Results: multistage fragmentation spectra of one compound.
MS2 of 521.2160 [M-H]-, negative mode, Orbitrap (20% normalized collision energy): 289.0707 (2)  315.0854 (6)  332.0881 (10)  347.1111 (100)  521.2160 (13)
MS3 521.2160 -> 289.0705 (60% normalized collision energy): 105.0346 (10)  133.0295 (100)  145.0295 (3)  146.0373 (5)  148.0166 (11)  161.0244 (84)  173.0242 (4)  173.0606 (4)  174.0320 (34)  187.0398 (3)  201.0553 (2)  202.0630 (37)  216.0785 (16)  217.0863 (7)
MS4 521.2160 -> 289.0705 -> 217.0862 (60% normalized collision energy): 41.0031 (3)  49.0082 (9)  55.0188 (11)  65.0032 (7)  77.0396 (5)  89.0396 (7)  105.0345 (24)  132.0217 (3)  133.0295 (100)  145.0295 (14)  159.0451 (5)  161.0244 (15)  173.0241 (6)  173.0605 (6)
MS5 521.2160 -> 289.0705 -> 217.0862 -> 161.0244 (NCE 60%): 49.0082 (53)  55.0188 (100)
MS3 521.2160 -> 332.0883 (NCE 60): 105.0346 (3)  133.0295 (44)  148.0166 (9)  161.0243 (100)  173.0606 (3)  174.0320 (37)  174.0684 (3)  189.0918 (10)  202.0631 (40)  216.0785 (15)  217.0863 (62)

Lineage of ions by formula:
C30H33O8- -(C15H20O2)-> C15H13O6- -(C2O3)-> C13H13O3- -(C4H8)-> C9H5O3-
C30H33O8- -(C13H17O)-> C17H16O7-
Neutral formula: C30H34O8. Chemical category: Phenols / Benzenediols. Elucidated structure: COC(=O)C1(Cc2ccc(O)c(CC=C(C)C)c2)OC(=O)C(OC)=C1c1cc(O)c(O)c(CC=C(C)C)c1.
